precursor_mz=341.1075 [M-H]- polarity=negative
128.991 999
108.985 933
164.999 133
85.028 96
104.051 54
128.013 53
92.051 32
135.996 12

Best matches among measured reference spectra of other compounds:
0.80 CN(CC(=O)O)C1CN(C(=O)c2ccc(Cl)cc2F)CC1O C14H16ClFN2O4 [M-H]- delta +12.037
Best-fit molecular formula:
C16H20ClFN2O3
Product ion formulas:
128.991 C6H3ClF-, 108.985 C6H2Cl-, 104.051 C7H6N-, 92.051 C6H6N-, 85.028 C4H5O2-
Assign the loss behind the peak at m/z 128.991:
C10H16N2O3
functional_groups:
urea, benzene ring, morpholine, aryl fluoride, aryl chloride
Suggested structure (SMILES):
CC1CN(C(=O)NCc2ccc(Cl)cc2F)CC2(CCOC2)O1
MS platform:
Bruker timsTOF Pro 2
Which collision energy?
60 eV
Collision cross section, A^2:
182.9
